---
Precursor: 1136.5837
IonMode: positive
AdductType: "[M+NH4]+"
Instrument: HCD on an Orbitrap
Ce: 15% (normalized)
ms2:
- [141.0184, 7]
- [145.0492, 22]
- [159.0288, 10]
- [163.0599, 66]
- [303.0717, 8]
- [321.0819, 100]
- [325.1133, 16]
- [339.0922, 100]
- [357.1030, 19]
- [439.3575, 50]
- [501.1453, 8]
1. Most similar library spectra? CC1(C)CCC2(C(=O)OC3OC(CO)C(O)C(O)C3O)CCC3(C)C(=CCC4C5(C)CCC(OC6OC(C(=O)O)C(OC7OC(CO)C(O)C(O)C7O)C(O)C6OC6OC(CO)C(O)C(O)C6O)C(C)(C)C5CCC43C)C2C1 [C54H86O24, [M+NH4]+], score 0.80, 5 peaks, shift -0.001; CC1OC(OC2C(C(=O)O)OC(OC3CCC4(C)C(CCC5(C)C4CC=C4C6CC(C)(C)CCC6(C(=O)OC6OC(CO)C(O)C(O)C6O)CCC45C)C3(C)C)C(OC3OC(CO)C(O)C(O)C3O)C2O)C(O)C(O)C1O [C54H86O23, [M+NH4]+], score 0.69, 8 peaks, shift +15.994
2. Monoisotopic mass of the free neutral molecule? 1118.5509
3. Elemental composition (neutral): C54H86O24
4. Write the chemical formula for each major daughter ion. 163.0599 C6H11O5+, 159.0288 C6H7O5+, 145.0492 C6H9O4+
5. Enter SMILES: CC1(C)CCC2(C(=O)OC3OC(CO)C(O)C(O)C3O)CCC3(C)C(=CCC4C5(C)CCC(OC6OC(C(=O)O)C(OC7OC(CO)C(O)C(O)C7O)C(OC7OC(CO)C(O)C(O)C7O)C6O)C(C)(C)C5CCC43C)C2C1
